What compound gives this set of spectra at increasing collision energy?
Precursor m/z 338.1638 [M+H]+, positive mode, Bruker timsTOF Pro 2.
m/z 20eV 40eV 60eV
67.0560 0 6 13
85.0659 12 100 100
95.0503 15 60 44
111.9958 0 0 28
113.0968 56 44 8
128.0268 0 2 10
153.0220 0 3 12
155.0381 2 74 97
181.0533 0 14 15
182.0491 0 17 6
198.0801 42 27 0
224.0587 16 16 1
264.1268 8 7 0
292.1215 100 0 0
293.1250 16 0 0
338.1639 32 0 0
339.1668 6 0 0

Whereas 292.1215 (C15H19ClN3O+) is the most intense fragment under gentle conditions, 85.0659 (C5H9O+) prevails under harsh ones.
What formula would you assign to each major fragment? 292.1215 C15H19ClN3O+, 224.0587 C10H11ClN3O+, 198.0801 C9H13ClN3+, 182.0491 C8H9ClN3+, 181.0533 C9H10ClN2+, 155.0381 C7H8ClN2+, 153.0220 C7H6ClN2+, 113.0968 C7H13O+
From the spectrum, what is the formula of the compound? C17H24ClN3O2
Putative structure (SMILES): CCOC1(C(=O)N2CCN(c3ncccc3Cl)CC2)CCCC1
What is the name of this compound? 1-(3-chloropyridin-2-yl)-4-(1-ethoxycyclopentanecarbonyl)piperazine
